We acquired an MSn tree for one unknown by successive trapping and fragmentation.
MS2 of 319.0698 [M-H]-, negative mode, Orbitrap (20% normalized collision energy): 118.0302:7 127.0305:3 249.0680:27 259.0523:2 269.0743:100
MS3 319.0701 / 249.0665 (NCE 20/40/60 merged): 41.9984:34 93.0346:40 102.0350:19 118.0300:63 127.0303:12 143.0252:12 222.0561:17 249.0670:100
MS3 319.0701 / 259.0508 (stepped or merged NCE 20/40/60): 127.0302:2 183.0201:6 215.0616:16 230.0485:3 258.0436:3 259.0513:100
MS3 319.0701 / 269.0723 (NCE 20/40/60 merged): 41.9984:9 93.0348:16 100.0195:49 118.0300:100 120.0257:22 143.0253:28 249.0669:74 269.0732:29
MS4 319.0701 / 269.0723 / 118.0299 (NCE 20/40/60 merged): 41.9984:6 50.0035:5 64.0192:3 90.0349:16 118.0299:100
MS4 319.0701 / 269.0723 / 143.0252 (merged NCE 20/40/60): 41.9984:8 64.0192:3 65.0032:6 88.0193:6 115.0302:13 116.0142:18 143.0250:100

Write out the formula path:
C16H10F3N2O2-, minus CHF3 gives C15H9N2O2-
C16H10F3N2O2-, minus F3H3 gives C16H7N2O2-
C16H10F3N2O2-, minus CF2 gives C15H10FN2O2-, minus C8H6FNO gives C7H4NO-
FORMULA	C16H11F3N2O2
SMILES	N#Cc1ccc(CNC(=O)c2ccccc2OC(F)F)c(F)c1
